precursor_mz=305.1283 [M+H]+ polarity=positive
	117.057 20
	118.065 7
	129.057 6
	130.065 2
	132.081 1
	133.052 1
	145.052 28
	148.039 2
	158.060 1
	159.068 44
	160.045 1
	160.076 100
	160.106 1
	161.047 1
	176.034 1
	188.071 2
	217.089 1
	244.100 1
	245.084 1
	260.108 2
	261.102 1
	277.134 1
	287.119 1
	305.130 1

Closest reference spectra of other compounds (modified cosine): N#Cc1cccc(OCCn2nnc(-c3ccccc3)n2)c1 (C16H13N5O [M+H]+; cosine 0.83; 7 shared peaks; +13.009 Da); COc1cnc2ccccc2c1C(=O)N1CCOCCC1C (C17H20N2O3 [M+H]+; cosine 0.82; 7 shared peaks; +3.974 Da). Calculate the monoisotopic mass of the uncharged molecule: 304.1212. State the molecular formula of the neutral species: C19H16N2O2. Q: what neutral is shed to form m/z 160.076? C9H7NO. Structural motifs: amide, methoxy, benzene ring, pyridine. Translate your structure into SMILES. COc1ccc2nccc(C(=O)N3Cc4ccccc4C3)c2c1. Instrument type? Orbitrap ID-X. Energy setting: NCE 60.
